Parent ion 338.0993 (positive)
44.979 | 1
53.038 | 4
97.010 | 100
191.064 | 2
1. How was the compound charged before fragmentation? [M+H]+
2. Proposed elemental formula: C15H19N3O2S2
3. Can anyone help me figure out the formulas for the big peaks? 97.010 C5H5S+, 53.038 C4H5+
4. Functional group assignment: sulfone, tertiary amine, pyridine, piperazine, thiophene
5. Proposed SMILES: CS(=O)(=O)c1ccc(N2CCN(Cc3cccs3)CC2)nc1
6. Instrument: Orbitrap ID-X
7. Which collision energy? NCE 60%
